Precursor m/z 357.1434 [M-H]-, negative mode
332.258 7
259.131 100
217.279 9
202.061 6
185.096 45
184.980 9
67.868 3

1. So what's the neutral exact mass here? 358.1504
2. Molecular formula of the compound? C17H21F3N2O3
3. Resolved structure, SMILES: CC(=O)N1CCCC(O)(C(=O)NCCc2ccccc2C(F)(F)F)C1
4. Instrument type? Bruker timsTOF Pro 2
5. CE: stepped 20/40/60 eV
6. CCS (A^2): 187.9
